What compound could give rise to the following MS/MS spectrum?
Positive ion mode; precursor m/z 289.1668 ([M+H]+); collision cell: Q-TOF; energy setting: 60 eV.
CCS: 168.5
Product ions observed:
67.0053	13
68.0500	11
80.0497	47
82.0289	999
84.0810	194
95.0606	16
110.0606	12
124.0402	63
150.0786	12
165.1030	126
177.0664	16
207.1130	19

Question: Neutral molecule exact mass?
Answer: 288.1586
Question: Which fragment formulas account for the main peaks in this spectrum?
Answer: 165.1030 C9H13N2O+; 124.0402 C6H6NO2+; 84.0810 C5H10N+; 82.0289 C4H4NO+; 80.0497 C5H6N+
Question: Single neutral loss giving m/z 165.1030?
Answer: C6H8N2O
Question: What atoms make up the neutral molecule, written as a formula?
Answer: C15H20N4O2
Question: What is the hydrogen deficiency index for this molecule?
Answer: 8
Question: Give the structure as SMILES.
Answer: Cc1cnn(CC2CCCN2C(=O)c2c(C)noc2C)c1
